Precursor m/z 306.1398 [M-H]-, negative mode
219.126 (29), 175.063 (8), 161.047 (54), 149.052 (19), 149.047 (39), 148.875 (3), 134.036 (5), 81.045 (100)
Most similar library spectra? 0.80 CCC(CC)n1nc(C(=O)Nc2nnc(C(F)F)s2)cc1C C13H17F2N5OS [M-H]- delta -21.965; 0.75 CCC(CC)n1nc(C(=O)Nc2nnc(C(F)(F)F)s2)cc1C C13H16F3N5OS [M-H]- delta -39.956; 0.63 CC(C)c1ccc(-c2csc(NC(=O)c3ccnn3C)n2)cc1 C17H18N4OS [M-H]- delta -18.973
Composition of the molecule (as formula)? C14H21N5OS
Annotate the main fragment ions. 81.045 C4H5N2-
If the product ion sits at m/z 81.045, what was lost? C10H15N3OS
Structural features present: amide; pyrazole
Best-matching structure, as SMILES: CCc1nnc(NC(=O)c2cc(C)n(C(CC)CC)n2)s1
Instrument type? Bruker timsTOF Pro 2
Collision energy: 60 eV
Collision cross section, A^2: 179.4
